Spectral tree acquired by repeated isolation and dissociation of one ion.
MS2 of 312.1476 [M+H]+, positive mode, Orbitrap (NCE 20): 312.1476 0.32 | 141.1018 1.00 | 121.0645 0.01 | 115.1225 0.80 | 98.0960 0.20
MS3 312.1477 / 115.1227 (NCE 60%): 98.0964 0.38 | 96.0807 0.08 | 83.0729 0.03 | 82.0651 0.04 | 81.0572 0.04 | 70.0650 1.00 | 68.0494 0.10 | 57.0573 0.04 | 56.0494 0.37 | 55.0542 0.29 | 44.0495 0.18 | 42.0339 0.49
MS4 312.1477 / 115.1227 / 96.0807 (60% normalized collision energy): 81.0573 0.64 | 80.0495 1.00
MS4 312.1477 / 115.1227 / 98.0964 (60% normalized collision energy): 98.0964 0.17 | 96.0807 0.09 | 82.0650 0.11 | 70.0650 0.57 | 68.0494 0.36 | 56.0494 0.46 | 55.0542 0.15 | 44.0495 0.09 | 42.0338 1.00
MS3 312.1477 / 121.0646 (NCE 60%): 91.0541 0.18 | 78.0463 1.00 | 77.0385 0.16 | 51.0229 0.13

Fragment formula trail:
C15H23ClN3O2+, minus C9H8ClNO2 gives C6H15N2+, minus H5N gives C6H10N+
C15H23ClN3O2+, minus C9H8ClNO2 gives C6H15N2+, minus H3N gives C6H12N+
C15H23ClN3O2+, minus C7H14ClN3O gives C8H9O+
{"formula": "C15H22ClN3O2", "smiles": "COc1cc(Cl)ccc1CNC(=O)NCC1CCCN1C", "name": "1-[(4-chloro-2-methoxyphenyl)methyl]-3-[(1-methylpyrrolidin-2-yl)methyl]urea"}
